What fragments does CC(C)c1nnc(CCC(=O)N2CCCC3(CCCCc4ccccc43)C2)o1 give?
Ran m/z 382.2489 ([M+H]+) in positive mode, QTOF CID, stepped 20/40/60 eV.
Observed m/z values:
strong (>30%): 167.0826 382.2509
medium (5-30%): 100.0403 216.1757
weak (<5%): 113.0718 117.0710 129.0707 131.0864 145.1022 157.1023
CCS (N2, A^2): 192.4
